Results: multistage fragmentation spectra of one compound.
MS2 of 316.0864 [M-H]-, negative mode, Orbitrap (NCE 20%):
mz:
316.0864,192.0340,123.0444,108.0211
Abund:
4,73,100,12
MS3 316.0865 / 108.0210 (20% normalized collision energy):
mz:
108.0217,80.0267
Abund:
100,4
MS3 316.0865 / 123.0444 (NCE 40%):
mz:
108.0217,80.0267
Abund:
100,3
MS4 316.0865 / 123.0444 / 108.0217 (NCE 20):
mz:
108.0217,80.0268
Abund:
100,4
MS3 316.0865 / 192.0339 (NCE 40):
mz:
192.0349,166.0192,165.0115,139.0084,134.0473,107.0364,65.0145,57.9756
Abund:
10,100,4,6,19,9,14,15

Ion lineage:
C14H14N5O2S-, minus C7H7N5S gives C7H7O2-, minus CH3 gives C6H4O2-
C14H14N5O2S-, minus C7H8O2 gives C7H6N5S-
{"formula": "C14H15N5O2S", "smiles": "COc1ccccc1OCCSc1nc2ncnc(N)c2[nH]1"}
